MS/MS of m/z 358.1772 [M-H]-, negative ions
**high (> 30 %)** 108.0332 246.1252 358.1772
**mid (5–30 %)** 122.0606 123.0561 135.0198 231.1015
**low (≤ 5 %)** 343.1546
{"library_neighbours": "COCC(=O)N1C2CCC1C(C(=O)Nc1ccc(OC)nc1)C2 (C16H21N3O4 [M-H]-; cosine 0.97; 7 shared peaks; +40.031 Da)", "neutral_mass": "359.1845", "formula": "C19H25N3O4", "precursor_ion": "C19H24N3O4-", "fragments": "246.1252 C13H16N3O2-; 135.0198 C6H3N2O2-; 123.0561 C6H7N2O-; 122.0606 C7H8NO-; 108.0332 C5H4N2O-", "groups": "amide, methoxy, pyridine, pyrrolidine", "smiles": "COc1ccc(NC(=O)C2CC3CCC2N3C(=O)C2CCOCC2)cn1", "instrument": "Bruker timsTOF Pro 2", "collision_energy": "stepped 20/40/60 eV", "ccs": "187.7"}
